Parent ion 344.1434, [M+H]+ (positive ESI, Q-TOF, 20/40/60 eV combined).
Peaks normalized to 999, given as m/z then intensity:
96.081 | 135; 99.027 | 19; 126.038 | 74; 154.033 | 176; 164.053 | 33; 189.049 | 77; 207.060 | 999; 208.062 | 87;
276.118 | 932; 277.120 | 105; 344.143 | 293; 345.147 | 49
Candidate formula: C18H21N3O2S. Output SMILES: N1(C(C)c2nc3sc(C)c(C)c3c(=O)[nH]2)CC2C3C=CC(O3)C2C1.
